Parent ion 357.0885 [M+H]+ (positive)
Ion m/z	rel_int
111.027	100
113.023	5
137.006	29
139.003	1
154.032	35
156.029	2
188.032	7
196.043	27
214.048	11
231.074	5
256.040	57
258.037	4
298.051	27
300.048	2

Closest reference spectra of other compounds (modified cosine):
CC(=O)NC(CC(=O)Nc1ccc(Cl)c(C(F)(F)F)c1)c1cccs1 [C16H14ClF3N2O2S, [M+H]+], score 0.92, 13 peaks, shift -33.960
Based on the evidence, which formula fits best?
C16H15F3N2O2S
Annotate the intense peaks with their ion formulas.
298.051 C14H11F3NOS+, 231.074 C10H10F3N2O+, 214.048 C10H7F3NO+, 196.043 C9H10NO2S+, 188.032 C8H5F3NO+, 154.032 C7H8NOS+, 137.006 C7H5OS+, 111.027 C6H7S+
Inferred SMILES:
CC(=O)NC(CC(=O)Nc1cccc(C(F)(F)F)c1)c1cccs1
Which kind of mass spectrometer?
Bruker timsTOF Pro 2
Energy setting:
20 eV
Collision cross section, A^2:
184.2
